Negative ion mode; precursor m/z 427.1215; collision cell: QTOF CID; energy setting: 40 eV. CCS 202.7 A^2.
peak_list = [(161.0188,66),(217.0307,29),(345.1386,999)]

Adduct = [M+HCOO]-
Neutral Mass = 382.1230
Fragments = 345.1386 C17H21N4O2S-
Formula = C17H23ClN4O2S
Smiles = Cn1cc(C(=O)NCCN2CCOC(C)(C)C2)c(-c2ccc(Cl)s2)n1
